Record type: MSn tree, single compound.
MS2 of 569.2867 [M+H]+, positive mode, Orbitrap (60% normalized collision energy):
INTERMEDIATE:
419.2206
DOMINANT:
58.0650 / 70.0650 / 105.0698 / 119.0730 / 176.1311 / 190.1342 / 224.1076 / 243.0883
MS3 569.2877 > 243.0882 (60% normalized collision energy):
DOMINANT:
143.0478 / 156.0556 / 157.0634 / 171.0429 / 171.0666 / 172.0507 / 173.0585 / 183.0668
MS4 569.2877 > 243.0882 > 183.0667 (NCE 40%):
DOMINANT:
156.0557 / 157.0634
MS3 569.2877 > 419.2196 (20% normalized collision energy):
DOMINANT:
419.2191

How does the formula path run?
C32H37N6O4+ -(C20H26N2O2)-> C12H11N4O2+ -(C2H4O2)-> C10H7N4+
C32H37N6O4+ -(C9H10O2)-> C23H27N6O2+
Formula	C32H36N6O4
Class	Diazinanes / Piperazines
Smiles	COc1ccc(N(C(=O)Oc2c(C)cccc2C)c2ccnc(Nc3ccc(N4CCN(C)CC4)cc3)n2)c(OC)c1
Name	WH-4-023
